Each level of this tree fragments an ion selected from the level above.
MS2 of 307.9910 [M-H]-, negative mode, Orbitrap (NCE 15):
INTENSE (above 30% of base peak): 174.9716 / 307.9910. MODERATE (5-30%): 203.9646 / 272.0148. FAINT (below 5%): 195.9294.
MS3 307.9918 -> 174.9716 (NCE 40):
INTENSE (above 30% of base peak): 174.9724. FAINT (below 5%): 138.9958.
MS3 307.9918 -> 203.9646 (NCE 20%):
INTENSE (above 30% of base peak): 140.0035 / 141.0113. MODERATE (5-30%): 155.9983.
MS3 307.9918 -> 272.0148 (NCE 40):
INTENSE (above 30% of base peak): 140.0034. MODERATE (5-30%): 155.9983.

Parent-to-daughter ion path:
C11H12Cl2NO3S- -(ClH)-> C11H11ClNO3S-
FORMULA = C11H13Cl2NO3S
SMILES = Cc1ccc(Cl)c(S(=O)(=O)NC(=O)C(C)C)c1Cl
